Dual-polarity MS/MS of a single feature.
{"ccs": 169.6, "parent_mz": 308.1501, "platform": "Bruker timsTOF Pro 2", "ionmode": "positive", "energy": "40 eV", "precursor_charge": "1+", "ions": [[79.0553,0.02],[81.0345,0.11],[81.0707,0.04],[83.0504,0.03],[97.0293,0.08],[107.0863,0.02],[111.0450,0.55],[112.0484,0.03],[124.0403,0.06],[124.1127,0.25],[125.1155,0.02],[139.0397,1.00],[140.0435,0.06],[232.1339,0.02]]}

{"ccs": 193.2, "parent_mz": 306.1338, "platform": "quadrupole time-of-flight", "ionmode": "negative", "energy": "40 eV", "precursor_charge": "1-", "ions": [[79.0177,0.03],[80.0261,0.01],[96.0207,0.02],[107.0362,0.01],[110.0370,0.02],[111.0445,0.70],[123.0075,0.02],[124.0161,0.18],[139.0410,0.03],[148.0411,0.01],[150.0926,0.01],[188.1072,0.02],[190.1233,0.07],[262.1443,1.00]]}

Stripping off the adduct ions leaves 307.1428 from 308.1501 as [M+H]+, 307.1411 from 306.1338 as [M-H]-.
Question: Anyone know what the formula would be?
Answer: C16H21NO5
Question: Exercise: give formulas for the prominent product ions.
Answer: from the [M-H]- precursor, 262.1443 C15H20NO3-; 190.1233 C12H16NO-; 124.0161 C6H4O3-; 111.0445 C6H7O2-
Question: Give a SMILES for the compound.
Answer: C1CCC2CC(C(=O)O)N(C(=O)c3ccc(COC)o3)C2C1
